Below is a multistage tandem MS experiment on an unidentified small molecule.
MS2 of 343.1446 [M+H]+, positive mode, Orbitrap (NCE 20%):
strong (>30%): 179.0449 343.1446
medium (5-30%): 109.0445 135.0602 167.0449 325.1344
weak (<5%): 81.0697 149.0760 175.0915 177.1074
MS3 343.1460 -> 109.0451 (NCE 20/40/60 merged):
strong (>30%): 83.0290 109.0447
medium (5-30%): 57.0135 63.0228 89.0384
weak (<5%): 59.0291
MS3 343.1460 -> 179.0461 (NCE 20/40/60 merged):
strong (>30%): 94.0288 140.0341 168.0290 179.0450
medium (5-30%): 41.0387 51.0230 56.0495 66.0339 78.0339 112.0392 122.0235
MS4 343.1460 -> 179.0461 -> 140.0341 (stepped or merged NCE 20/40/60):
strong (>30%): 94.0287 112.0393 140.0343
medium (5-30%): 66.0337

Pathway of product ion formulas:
C19H20FN2O3+ -(C12H14N2O3)-> C7H6F+
C19H20FN2O3+ -(C11H13F)-> C8H7N2O3+ -(C2HN)-> C6H6NO3+
Question: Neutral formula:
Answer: C19H19FN2O3
Question: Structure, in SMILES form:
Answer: n1c(C(=O)O)cccc1C(=O)N1CCCCC1Cc1ccc(F)cc1
